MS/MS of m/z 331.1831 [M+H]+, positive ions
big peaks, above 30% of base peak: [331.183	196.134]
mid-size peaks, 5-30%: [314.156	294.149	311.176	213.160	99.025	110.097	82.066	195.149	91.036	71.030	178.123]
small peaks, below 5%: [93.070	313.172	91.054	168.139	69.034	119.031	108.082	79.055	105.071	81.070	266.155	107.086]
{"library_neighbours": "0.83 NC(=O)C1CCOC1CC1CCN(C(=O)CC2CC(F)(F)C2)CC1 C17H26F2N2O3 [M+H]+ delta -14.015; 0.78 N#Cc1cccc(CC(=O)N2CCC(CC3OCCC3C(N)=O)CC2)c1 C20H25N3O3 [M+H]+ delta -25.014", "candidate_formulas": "C17H28FO3P (-0.6 ppm), C16H24F2N2O3 (+1.0 ppm), C18H28ClFO2 (-1.1 ppm), C19H23FN2O2 (+4.4 ppm), C16H27ClF4 (+6.3 ppm); 39 CHNOPSFCl formulas within 10 ppm", "formula": "C16H24F2N2O3", "smiles": "FC1(F)CC(C(=O)N2CCC(CC3OCCC3C(N)=O)CC2)C1", "name": "(2R,3R)-2-{[1-(3,3-difluorocyclobutanecarbonyl)piperidin-4-yl]methyl}oxolane-3-carboxamide", "instrument": "Bruker timsTOF Pro 2", "collision_energy": "stepped 20/40/60 eV", "ccs": "168.7"}
